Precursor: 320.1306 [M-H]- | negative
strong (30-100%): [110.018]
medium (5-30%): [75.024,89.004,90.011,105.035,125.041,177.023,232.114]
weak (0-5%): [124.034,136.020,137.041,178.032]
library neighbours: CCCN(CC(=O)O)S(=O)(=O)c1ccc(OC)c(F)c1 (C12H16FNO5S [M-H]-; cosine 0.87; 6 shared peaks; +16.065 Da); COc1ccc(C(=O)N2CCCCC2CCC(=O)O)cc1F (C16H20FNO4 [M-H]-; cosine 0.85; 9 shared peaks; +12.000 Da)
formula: C17H20FNO4
rdbe: 8
name: 1-(3-fluoro-4-methoxybenzoyl)-octahydro-1H-indole-2-carboxylic acid
smiles: COc1ccc(C(=O)N2C(C(=O)O)CC3CCCCC32)cc1F
instrument: Bruker timsTOF Pro 2
collision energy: 60 eV
ccs: 178.5
